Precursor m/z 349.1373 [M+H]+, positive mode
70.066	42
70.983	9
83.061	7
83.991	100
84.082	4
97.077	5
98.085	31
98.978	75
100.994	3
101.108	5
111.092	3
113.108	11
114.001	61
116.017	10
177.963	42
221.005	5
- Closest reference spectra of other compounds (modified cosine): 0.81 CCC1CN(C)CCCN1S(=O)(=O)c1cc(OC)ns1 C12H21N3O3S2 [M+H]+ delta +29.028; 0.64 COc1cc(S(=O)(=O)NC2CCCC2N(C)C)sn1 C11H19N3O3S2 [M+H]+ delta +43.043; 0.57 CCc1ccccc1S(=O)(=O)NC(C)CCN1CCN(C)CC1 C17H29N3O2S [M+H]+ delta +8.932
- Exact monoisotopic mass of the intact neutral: 348.1290
- Formula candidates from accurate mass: C10H25N2O9P (+0.7 ppm), C13H24N4O3S2 (+3.0 ppm), C12H27Cl2FN4S (-5.0 ppm); 85 CHNOPSFCl formulas within 10 ppm
- So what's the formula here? C13H24N4O3S2
- Please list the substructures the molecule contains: methoxy, tertiary amine, sulfonamide, piperazine
- What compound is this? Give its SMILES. COc1cc(S(=O)(=O)NC(C)CCN2CCN(C)CC2)sn1
- MS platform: Bruker timsTOF Pro 2
- Energy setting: 60 eV
- CCS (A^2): 177.4
